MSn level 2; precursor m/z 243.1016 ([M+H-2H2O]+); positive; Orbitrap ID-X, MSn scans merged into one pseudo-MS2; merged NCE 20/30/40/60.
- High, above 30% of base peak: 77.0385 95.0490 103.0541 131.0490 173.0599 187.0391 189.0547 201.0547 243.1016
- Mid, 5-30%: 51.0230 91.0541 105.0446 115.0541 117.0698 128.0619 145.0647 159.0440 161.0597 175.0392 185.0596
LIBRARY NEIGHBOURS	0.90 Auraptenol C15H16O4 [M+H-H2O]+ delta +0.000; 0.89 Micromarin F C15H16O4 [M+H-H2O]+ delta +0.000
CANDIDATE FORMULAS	C15H18O5 (+0.1 ppm), C13H20F2O2S (+0.9 ppm), C8H15F5N4O (-4.1 ppm); 13 CHNOPSFCl formulas within 5 ppm
FORMULA	C15H18O5
PRECURSOR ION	C15H15O3+
CLASS	Coumarins and derivatives
NP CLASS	Shikimates and Phenylpropanoids > Coumarins > Simple coumarins
GROUPS	alcohol; methoxy; benzene ring
SMILES	COc1ccc2ccc(=O)oc2c1CC(O)C(C)(C)O
NAME	Meranzin
REPORTED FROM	Murraya paniculata, Phebalium tuberculosum, Murraya gleniei and 5 more
